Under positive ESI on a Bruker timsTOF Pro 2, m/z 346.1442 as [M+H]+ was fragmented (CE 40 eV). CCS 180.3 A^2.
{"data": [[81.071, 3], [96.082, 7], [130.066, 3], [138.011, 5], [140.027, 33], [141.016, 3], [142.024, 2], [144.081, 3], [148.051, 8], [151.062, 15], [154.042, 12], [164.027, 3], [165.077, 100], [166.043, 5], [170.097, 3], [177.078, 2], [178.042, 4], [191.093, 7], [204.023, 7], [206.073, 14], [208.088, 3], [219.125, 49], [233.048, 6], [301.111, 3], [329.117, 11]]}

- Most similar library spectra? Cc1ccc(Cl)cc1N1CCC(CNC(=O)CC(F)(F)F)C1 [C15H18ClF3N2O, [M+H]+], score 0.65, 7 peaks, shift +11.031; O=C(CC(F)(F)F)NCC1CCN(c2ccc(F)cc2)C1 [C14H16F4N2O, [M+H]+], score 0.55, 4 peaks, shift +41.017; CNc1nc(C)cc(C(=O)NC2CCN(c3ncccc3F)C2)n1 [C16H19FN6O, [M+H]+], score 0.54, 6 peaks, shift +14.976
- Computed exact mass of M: 345.1356
- What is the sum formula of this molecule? C17H20ClN5O
- Main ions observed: 219.125 C11H15N4O+; 165.077 C7H9N4O+; 140.027 C7H7ClN+
- Candidate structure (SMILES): NC(=O)c1ccc(N2CCCC(CNc3ccc(Cl)cc3)C2)nn1
